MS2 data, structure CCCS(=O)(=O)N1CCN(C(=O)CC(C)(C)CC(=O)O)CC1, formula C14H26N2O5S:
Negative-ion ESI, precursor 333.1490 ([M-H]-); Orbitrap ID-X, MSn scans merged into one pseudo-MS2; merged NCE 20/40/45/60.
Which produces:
| peak_mz | RA | assignment |
| --- | --- | --- |
| 41.0031 | 10.8 | C2HO- |
| 59.0135 | 8.5 | C2H3O2- |
| 61.9705 | 7.6 | NOS- |
| 63.9623 | 37.8 | O2S- |
| 64.9701 | 14.6 | HO2S- |
| 77.9781 | 11.2 | CH2O2S- |
| 78.9733 | 27.1 | HNO2S- |
| 79.9811 | 21.1 | H2NO2S- |
| 84.0452 | 4.2 | C4H6NO- |
| 85.0770 | 15.8 | C4H9N2- |
| 97.0657 | 20.4 | C6H9O- |
| 104.9891 | 9.5 | C2H3NO2S- |
| 107.0172 | 3.8 | C3H7O2S- |
| 122.0282 | 26.0 | C3H8NO2S- |
| 140.1080 | 28.4 | C8H14NO- |
| 148.0437 | 16.0 | C5H10NO2S- |
| 149.0390 | 18.8 | C4H9N2O2S- |
| 191.0858 | 58.0 | C7H15N2O2S- |
| 227.1395 | 9.5 | C11H19N2O3- |
| 333.1484 | 100.0 | C14H25N2O5S- |
